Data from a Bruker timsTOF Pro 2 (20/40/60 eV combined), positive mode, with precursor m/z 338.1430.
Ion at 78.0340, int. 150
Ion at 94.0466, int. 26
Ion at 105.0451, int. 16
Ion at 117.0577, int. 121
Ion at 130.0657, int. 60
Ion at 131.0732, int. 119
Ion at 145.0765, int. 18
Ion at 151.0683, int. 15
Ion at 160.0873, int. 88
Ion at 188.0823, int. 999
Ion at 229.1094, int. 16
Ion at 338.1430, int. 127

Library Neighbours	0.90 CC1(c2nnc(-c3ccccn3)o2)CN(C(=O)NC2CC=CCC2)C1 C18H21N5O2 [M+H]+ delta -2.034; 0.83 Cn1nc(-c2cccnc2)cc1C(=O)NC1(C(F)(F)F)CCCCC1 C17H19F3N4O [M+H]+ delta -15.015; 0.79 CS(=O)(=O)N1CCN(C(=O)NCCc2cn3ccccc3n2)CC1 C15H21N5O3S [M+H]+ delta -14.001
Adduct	[M+H]+
Neutral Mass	337.1350
Formula	C15H17F2N5O2
Precursor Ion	C15H18F2N5O2+
Groups	amide, tertiary amine, pyridine
Smiles	CC1(c2nnc(-c3ccccn3)o2)CN(CC(=O)NCC(F)F)C1
